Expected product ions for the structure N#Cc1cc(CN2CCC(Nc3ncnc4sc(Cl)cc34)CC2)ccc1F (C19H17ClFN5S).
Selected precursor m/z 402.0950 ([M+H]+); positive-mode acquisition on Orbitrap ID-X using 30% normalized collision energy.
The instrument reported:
strong (>30%): 217.114
medium (5-30%): 134.040 252.036
weak (<5%): 163.067 185.989 402.096
